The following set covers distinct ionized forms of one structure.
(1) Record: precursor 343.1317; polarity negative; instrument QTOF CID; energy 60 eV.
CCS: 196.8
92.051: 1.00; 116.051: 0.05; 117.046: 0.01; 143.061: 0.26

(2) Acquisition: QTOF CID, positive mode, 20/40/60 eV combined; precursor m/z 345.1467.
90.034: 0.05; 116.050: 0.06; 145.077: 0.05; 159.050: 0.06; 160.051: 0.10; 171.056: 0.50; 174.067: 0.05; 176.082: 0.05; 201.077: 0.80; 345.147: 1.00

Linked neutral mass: 344.1390 from 343.1317 as [M-H]-, 344.1394 from 345.1467 as [M+H]+
{"formula": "C19H16N6O", "fragments": "from the [M-H]- precursor, 143.061 C9H7N2-, 92.051 C6H6N-", "smiles": "Cn1cnnc1-c1ccc(NC(=O)c2ccn(-c3ccccc3)n2)cc1"}
